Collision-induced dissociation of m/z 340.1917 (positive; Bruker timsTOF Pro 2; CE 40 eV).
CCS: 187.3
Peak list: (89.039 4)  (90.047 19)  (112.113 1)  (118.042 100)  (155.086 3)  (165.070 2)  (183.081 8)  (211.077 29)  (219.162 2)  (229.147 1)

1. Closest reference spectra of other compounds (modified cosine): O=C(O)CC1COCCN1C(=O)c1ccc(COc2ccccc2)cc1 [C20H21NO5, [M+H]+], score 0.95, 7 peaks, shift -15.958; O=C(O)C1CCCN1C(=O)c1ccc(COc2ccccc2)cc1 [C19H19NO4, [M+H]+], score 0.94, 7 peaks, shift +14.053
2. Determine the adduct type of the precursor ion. [M+H]+
3. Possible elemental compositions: C14H25N7OS (+0.9 ppm), C12H27FN5O3P (+2.6 ppm), C21H25NO3 (+2.9 ppm), C14H30FN3OS2 (+8.8 ppm); 31 CHNOPSFCl formulas within 10 ppm
4. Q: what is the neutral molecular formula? C21H25NO3
5. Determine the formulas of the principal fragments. 211.077 C14H11O2+; 183.081 C13H11O+; 118.042 C8H6O+; 90.047 C7H6+; 89.039 C7H5+
6. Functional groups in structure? amide; alcohol; benzene ring
7. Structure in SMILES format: O=C(c1ccc(COc2ccccc2)cc1)N1CCCCC(CO)C1
